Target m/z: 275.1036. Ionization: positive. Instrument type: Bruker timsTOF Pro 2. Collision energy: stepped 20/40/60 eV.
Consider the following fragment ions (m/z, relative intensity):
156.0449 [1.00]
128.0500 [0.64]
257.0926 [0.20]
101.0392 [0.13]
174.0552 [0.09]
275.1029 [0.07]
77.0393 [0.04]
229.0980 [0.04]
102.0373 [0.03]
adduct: [M+H]+
formula: C14H14N2O4
smiles: CC(O)C(NC(=O)c1cccc2cccnc12)C(=O)O
